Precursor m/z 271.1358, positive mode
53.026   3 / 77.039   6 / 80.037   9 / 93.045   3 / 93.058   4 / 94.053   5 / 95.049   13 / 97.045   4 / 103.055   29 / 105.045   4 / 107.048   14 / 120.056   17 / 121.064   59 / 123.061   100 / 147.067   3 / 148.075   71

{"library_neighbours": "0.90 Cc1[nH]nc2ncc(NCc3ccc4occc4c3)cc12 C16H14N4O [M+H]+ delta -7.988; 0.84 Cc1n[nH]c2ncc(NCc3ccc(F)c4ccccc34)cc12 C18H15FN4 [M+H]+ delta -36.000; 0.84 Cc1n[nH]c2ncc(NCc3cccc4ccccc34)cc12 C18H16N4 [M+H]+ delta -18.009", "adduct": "[M+H]+", "formula": "C15H15FN4", "fragments": "148.075 C7H8N4+; 123.061 C8H8F+; 103.055 C8H7+", "rdbe": "10", "smiles": "Cc1ccc(F)c(CNc2cnc3n[nH]c(C)c3c2)c1", "name": "N-[(2-fluoro-5-methylphenyl)methyl]-3-methyl-1H-pyrazolo[3,4-b]pyridin-5-amine", "instrument": "Orbitrap ID-X", "collision_energy": "NCE 60%"}
